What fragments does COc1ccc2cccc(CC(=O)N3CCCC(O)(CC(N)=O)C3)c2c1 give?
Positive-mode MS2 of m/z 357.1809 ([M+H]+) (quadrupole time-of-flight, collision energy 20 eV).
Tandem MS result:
m/z:
82.065 96.081 124.076 141.103 142.087 159.113 171.081 322.143 339.170 357.181
I:
3 8 9 100 12 33 13 31 33 65
assignment:
[C5H8N+] [C6H10N+] [C7H10NO+] [C7H13N2O+] [C7H12NO2+] [C7H15N2O2+] [C12H11O+] [C20H20NO3+] [C20H23N2O3+] [C20H25N2O4+]
CCS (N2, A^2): 183.5
